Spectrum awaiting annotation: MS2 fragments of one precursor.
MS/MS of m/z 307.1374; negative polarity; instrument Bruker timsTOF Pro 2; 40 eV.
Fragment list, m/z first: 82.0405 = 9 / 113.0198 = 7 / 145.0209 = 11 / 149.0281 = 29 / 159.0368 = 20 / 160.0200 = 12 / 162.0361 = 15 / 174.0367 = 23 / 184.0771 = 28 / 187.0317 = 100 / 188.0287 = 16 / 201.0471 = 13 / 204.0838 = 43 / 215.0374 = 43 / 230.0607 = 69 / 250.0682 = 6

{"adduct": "[M-H]-", "formula": "C15H18F2N4O", "groups": "amide, benzene ring, aryl fluoride", "smiles": "Cn1nncc1C(=O)NC(c1ccc(F)cc1F)C(C)(C)C", "name": "N-[1-(2,4-difluorophenyl)-2,2-dimethylpropyl]-1-methyl-1H-1,2,3-triazole-5-carboxamide"}
